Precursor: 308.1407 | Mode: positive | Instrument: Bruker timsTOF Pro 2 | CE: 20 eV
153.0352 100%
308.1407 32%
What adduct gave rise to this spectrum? [M+H]+. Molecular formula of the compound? C15H18FN3O3. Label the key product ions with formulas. 153.0352 C8H6FO2+. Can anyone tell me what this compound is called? (3aR,7aS)-5-(5-fluoro-2-methoxybenzoyl)-1-methyl-octahydro-1H-imidazo[4,5-c]pyridin-2-one. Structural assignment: O=C(c1cc(F)ccc1OC)N1CCC2C(C1)NC(=O)N2C.
